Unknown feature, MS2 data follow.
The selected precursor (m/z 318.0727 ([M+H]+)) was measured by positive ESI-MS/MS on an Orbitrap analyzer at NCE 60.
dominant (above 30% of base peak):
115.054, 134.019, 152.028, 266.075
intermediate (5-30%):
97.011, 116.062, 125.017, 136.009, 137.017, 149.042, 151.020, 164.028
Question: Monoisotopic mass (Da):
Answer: 317.0657
Question: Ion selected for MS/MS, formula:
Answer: C15H16N3OS2+
Question: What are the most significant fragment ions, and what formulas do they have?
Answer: 164.028 C7H6N3S+; 152.028 C6H6N3S+; 151.020 C6H5N3S+; 149.042 C9H9S+; 137.017 C6H5N2S+; 136.009 C6H4N2S+; 134.019 C8H6S+; 97.011 C5H5S+
Question: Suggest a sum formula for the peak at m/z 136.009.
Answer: C6H4N2S+
Question: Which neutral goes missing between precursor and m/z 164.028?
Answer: C8H10OS
Question: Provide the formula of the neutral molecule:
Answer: C15H15N3OS2
Question: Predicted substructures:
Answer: alcohol, aniline nitrogen, pyridine, thiophene, thiazole
Question: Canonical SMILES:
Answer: OC(CNc1nc2cnccc2s1)(c1cccs1)C1CC1
